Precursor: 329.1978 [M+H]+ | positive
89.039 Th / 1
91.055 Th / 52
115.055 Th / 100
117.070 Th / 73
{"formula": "C18H24N4O2", "fragments": "117.070 C9H9+; 115.055 C9H7+; 91.055 C7H7+", "smiles": "CCn1c(C2CC(OC)CN2CC=Cc2ccccc2)n[nH]c1=O", "instrument": "Bruker timsTOF Pro 2", "collision_energy": "60 eV", "ccs": "182.0"}
